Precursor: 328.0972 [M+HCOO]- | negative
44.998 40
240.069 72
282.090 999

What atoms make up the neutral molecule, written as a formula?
C12H17N3O3S
Which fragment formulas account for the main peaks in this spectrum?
282.090 C12H16N3O3S-
What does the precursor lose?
CH2O2 (formic acid from the adduct) to 282.090
Which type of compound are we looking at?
Monoterpenoids
Report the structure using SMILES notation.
CC(C)c1ccc(C(=O)N=C(N)N)cc1S(C)(=O)=O
Annotated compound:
N-carbamimidoyl-3-methylsulfonyl-4-propan-2-ylbenzamide
MS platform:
Orbitrap ID-X
Energy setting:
20% (normalized)
